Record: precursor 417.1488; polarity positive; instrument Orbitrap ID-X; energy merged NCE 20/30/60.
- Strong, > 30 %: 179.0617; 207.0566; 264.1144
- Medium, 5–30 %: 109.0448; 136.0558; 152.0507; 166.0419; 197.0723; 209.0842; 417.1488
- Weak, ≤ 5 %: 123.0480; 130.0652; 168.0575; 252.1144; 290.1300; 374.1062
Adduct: [M+H]+
Neutral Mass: 416.1415
Formula: C21H22ClFN4O2
Precursor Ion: C21H23ClFN4O2+
Diagnostic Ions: 109.0448 = fluorobenzyl
Smiles: c1(N2CCNC2=O)ccc(F)c(C(=O)N2CCCN(c3ccccc3Cl)CC2)c1
